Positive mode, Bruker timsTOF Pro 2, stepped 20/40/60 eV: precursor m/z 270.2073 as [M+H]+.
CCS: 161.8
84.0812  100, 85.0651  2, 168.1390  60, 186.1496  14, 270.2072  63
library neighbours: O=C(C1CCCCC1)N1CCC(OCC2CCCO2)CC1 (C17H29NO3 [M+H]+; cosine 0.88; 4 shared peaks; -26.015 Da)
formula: C15H27NO3
fragments: 186.1496 C10H20NO2+; 168.1390 C10H18NO+; 84.0812 C5H10N+
rdbe: 3
smiles: CC(C)CC(=O)N1CCC(OCC2CCCO2)CC1
